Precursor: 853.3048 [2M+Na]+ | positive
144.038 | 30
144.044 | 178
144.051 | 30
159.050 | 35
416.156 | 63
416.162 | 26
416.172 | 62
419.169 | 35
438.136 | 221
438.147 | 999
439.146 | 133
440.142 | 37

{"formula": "C21H25N3O4S", "smiles": "O=C(c1cc2ccccc2[nH]1)N1CCN(C(=O)C2CC23CCS(=O)(=O)CC3)CC1", "instrument": "Bruker timsTOF Pro 2", "collision_energy": "60 eV", "ccs": "278.6"}
